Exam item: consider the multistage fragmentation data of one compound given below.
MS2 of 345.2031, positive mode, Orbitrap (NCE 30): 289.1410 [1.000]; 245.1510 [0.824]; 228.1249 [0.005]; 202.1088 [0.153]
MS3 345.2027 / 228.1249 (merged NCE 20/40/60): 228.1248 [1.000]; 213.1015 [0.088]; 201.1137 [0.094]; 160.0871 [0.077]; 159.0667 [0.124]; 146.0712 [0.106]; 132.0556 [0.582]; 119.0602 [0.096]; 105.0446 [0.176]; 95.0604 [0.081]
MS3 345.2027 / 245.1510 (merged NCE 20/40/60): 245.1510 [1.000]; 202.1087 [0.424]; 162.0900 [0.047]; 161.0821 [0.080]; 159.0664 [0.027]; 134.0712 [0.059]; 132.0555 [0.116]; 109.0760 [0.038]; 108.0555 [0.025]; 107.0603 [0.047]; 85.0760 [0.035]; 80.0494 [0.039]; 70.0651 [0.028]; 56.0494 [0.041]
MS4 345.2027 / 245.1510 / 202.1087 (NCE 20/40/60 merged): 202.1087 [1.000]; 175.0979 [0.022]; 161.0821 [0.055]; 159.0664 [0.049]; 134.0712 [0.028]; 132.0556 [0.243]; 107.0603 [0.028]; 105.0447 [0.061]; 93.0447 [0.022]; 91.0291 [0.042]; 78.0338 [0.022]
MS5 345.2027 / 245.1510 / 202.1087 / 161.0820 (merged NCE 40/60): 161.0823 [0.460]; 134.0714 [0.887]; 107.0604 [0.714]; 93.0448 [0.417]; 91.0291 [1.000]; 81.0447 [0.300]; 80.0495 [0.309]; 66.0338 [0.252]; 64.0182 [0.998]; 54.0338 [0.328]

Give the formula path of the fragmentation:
C17H25N6O2+, minus C5H11NO2 gives C12H14N5+
C17H25N6O2+, minus C5H8O2 gives C12H17N6+, minus C2H5N gives C10H12N5+, minus C2H3N gives C8H9N4+
Question: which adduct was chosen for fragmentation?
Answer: [M+H]+
Question: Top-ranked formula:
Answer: C17H24N6O2
Question: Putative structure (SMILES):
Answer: Cn1cc(-c2cncc(N3CCN(C(=O)OC(C)(C)C)CC3)n2)cn1
